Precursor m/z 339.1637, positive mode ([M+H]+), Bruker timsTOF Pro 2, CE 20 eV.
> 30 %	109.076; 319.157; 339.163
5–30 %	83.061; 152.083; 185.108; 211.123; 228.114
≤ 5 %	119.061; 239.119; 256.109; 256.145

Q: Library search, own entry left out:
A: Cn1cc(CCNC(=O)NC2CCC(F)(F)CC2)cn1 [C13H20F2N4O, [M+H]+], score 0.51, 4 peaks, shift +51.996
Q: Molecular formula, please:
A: C16H20F2N4O2
Q: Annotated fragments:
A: 319.157 C16H20FN4O2+; 239.119 C12H16FN2O2+; 109.076 C6H9N2+; 83.061 C4H7N2+
Q: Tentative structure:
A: CC(NC(=O)NC(C)c1cnn(C)c1)c1cccc(OC(F)F)c1
